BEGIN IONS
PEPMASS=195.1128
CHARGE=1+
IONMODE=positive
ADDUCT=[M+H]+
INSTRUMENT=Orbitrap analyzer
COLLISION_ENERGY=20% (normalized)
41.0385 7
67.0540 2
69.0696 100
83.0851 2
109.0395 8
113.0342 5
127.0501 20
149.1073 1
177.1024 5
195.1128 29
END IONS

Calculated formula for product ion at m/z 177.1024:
C10H13N2O+
Identify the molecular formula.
C10H14N2O2
Elucidated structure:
Cc1cc(C(=O)O)nn1C(C)C1CC1
